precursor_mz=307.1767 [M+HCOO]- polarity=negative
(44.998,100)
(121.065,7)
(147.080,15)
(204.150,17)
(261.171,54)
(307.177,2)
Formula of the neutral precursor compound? C14H22N4O
Calculated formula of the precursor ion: C15H23N4O3-
How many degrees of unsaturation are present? 6
What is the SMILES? CNC(=O)Nc1cnc(N2CCCCC2C)c(C)c1
MS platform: Orbitrap ID-X
CE: merged NCE 15/20/60
